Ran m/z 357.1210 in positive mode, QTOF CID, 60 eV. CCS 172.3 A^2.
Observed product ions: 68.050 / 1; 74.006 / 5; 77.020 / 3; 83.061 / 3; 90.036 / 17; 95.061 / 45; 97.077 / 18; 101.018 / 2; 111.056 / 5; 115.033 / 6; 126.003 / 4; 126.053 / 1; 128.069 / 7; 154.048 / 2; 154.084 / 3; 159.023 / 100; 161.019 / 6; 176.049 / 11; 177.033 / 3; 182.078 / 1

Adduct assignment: [M+H]+
Monoisotopic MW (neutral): 356.1130
Give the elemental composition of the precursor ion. C12H20F3N4O3S+
Major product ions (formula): 176.049 C5H10N3O2S+, 128.069 C4H9F3N+, 115.033 C4H7N2S+, 97.077 C5H9N2+, 83.061 C4H7N2+
Determine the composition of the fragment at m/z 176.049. C5H10N3O2S+
Loss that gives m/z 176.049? C7H10F3NO
Empirical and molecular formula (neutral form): C12H19F3N4O3S
Compute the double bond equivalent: 4
Key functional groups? amide, sulfonamide, imidazole, trifluoromethyl
Translate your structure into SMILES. Cc1nc(S(=O)(=O)NCCC(=O)N(C)CCC(F)(F)F)cn1C
